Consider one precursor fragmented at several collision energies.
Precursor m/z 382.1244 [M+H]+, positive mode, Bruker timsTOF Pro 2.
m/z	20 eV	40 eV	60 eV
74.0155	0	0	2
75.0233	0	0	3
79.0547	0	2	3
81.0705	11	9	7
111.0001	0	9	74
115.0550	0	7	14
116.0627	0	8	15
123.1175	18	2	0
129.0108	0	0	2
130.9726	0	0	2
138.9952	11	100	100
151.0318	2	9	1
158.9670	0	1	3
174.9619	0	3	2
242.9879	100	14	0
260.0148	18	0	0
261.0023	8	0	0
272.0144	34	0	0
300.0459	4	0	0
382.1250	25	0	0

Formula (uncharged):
C19H24ClNO3S
Compound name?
1-(4-chlorobenzenesulfonyl)-N-[(1R,2S)-2-cyclohexylcyclopropyl]cyclopropane-1-carboxamide
Resolved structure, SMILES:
O=C(NC1CC1C1CCCCC1)C1(S(=O)(=O)c2ccc(Cl)cc2)CC1
